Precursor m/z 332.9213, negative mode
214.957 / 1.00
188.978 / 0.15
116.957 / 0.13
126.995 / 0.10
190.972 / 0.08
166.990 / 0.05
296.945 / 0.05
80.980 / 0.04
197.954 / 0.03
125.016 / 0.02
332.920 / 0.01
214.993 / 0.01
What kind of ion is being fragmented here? [M-H]-. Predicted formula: C12H8Cl2O3S2. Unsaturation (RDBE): 8. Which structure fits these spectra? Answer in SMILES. O=C(CS(=O)(=O)c1ccc(Cl)cc1)c1ccc(Cl)s1. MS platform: Orbitrap ID-X. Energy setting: NCE 45.
